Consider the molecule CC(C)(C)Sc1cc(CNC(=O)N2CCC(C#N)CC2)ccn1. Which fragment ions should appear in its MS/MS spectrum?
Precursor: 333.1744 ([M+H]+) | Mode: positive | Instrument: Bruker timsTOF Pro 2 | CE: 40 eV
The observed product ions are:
94.065 4
111.092 8
133.040 4
137.071 4
139.033 2
167.028 100
169.025 5
277.113 10
Ion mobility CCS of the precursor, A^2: 177.9
